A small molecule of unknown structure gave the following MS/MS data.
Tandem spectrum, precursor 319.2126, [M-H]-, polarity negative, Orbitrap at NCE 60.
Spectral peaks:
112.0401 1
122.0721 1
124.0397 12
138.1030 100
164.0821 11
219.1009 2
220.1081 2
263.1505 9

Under [M-H]-, neutral M equals 319.2126 + 1.0073 = 320.2199 Da.
8 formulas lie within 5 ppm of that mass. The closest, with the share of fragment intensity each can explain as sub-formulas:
C10H25FN10O +0.6 ppm, 72%
C12H29ClN8 -1.5 ppm, 72%
C15H27F3N4 +3.4 ppm, 72%
C13H24N10 +4.2 ppm, 72%
C17H28N4O2 -4.2 ppm, 99%
m/z 124.0397 unexplained by C13H24N10; explained by C17H28N4O2 as C6H6NO2-.
Consensus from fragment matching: C17H28N4O2 (-4.2 ppm error, RDBE 6).
Fragment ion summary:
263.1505 C13H19N4O2-, loss of butene (C4H8)
164.0821 C8H10N3O-, loss of C9H17NO
138.1030 C7H12N3-, loss of C10H15NO2
124.0397 C6H6NO2-, loss of C11H21N3
Fragment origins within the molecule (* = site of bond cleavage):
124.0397 *C(=O)C1CC(=O)N(C)C1
Conclusion: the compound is C1C(=O)N(C)CC1C(=O)Nc1cc(C(C)(C)C)nn1C(C)(C)C, formula C17H28N4O2.
